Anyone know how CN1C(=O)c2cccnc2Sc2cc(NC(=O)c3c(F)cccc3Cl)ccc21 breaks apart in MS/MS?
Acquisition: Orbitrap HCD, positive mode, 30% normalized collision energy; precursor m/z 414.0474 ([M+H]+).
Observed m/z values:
INTENSE (over 30%): 156.9850 [C7H3ClFO+]
MODERATE (5 to 30%): 257.0619, 381.0676 [C20H13ClFN3O2+], 396.0370 [C20H12ClFN3OS+], 414.0476 [C20H14ClFN3O2S+]
FAINT (up to 5%): 225.0900, 226.0739
